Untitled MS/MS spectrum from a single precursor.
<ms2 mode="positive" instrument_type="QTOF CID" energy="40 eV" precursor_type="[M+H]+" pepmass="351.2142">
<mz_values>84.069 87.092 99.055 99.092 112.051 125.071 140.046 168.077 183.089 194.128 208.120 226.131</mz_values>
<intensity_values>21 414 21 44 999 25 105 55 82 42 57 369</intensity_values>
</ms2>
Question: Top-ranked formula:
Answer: C16H26N6O3
Question: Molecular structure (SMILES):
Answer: C1CN(C(=O)NC2CCCCC2)CCN1C(=O)Cn1ncn(C)c1=O
